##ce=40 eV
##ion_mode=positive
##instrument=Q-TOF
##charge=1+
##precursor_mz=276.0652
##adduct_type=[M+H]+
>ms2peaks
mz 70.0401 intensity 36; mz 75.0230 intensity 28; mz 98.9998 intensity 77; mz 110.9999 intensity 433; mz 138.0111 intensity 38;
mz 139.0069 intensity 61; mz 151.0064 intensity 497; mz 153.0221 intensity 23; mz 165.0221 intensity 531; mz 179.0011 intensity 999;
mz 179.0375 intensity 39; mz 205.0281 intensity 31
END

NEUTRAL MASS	275.0574
CANDIDATE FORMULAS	C12H10ClN5O (+1.9 ppm), C10H14FN3OS2 (+6.1 ppm), C8H16F2NO3PS (+8.2 ppm); 42 CHNOPSFCl formulas within 10 ppm
FORMULA	C12H10ClN5O
SMILES	Clc1ccccc1-c1noc(CCn2cncn2)n1
NAME	3-(2-chlorophenyl)-5-[2-(1H-1,2,4-triazol-1-yl)ethyl]-1,2,4-oxadiazole
